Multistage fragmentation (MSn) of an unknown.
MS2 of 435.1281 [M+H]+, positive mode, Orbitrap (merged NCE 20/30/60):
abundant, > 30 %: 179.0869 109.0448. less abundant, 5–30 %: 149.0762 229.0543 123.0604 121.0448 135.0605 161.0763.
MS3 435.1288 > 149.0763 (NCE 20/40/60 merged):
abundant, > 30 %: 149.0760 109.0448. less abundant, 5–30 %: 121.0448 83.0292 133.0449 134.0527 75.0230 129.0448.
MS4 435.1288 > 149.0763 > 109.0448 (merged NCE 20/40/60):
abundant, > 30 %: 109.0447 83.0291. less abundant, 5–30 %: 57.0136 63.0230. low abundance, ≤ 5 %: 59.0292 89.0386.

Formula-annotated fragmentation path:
C22H22ClF2N2O3+ -(C12H12ClFN2O3)-> C10H10F+ -(C3H4)-> C7H6F+
FORMULA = C22H21ClF2N2O3
SMILES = O=C1C(NC(=O)C2(c3ccc(F)cc3)CCOCC2)CCN1c1ccc(Cl)c(F)c1
